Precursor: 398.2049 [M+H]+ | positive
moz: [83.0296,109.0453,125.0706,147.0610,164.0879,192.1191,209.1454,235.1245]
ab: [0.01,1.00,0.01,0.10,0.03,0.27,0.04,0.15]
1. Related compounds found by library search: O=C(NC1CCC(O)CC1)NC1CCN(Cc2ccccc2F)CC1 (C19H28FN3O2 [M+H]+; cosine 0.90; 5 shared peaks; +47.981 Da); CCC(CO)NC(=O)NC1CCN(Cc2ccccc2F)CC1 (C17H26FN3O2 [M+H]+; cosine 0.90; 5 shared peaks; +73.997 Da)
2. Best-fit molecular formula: C23H25F2N3O
3. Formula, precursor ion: C23H26F2N3O+
4. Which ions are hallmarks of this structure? 109.0453 = fluorobenzyl
5. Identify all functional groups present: tertiary amine, urea, benzene ring, piperidine, aryl fluoride
6. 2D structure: O=C(NC1CCN(Cc2ccc(F)cc2)CC1)NC1C2Cc3cc(F)ccc3C21
7. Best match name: 3-{4-fluoro-1H,1aH,6H,6aH-cyclopropa[a]inden-1-yl}-1-{1-[(4-fluorophenyl)methyl]piperidin-4-yl}urea
8. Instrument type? Bruker timsTOF Pro 2
9. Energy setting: 40 eV
10. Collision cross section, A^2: 202.1
